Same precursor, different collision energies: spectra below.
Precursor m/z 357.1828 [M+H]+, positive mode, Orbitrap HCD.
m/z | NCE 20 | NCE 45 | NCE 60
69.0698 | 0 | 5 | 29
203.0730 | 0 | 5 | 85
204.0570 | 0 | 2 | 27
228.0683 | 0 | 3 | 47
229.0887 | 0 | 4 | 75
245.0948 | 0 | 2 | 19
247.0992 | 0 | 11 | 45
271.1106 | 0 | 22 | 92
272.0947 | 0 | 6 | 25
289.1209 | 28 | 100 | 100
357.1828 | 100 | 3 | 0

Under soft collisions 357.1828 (C18H22FN6O+) leads; under hard collisions 289.1209 (C13H14FN6O+) leads.
Q: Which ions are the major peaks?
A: 289.1209 C13H14FN6O+, 272.0947 C13H11FN5O+, 271.1106 C13H12FN6+, 245.0948 C11H10FN6+, 228.0683 C11H7FN5+, 69.0698 C5H9+
Q: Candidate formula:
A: C18H21FN6O
Q: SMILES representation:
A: n1cc2c(NCCO)nc(NC3CCCC3)nc2n1-c1ccc(F)cc1
